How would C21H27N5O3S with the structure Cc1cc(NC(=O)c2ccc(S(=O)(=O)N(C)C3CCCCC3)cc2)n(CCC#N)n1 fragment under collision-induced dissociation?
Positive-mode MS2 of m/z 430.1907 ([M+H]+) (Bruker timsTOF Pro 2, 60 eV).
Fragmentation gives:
strong (>30%): 77.0385 [C6H5+] 105.0337 [C7H5O+] 134.0604
medium (5-30%): 79.0542 [C6H7+] 93.0335 104.0257 [C5H2N3+] 106.0653 121.0287 122.0600 [C7H8NO+] 134.0722 [C7H8N3+] 183.0797 198.0228 [C8H8NO3S+] 200.0821 [C11H10N3O+] 213.1141 [C12H13N4+] 216.1385 277.0755 [C12H13N4O2S+]
weak (<5%): 78.0008 [CH4NOS+] 83.0854 [C6H11+] 99.0556 201.0888
CCS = 218.6
